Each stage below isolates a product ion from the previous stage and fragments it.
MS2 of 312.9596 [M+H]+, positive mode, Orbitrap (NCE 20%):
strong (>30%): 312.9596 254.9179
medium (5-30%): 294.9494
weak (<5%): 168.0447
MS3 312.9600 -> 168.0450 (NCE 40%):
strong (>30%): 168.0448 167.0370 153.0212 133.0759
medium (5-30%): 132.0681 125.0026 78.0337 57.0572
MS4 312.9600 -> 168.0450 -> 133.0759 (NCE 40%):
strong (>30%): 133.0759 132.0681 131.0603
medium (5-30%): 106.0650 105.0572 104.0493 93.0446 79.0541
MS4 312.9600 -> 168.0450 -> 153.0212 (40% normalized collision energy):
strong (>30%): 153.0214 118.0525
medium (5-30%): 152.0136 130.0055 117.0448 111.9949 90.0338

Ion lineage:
C8H11ClIN2O+ -(H2IO)-> C8H9ClN2+ -(Cl)-> C8H9N2+
C8H11ClIN2O+ -(H2IO)-> C8H9ClN2+ -(CH3)-> C7H6ClN2+
formula	C8H10ClIN2O
smiles	c1nc(NC(C)CO)cc(I)c1Cl
